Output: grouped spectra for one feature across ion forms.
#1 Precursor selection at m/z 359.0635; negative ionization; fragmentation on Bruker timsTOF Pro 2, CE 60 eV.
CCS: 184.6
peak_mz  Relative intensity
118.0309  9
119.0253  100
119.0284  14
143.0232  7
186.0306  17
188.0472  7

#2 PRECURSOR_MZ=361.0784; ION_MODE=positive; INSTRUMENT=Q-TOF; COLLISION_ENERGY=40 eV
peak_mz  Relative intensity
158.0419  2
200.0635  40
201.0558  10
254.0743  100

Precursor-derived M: 360.0708 from 359.0635 as [M-H]-; 360.0711 from 361.0784 as [M+H]+.
Question: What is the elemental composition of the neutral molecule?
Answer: C13H14F2N4O4S
Question: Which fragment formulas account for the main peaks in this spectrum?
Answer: from the [M+H]+ precursor, 254.0743 C11H10F2N3O2+, 200.0635 C8H8F2N3O+
Question: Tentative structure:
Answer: CN1CCC(c2nc(-c3cc(OCC(F)F)ccn3)no2)S1(=O)=O
